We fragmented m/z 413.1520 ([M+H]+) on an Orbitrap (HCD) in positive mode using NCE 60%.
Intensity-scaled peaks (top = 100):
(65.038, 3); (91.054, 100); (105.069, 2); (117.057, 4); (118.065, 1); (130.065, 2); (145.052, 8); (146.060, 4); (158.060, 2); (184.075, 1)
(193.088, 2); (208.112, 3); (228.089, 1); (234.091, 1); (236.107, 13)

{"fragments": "236.107 C16H14NO+, 145.052 C9H7NO+, 91.054 C7H7+", "diagnostic_ions": "91.054 = benzyl/tropylium", "formula": "C22H24N2O4S", "groups": "carboxylic acid, amide, thioether, benzene ring, indole", "smiles": "CSCCC(NC(=O)Cn1ccc2cc(OCc3ccccc3)ccc21)C(=O)O"}
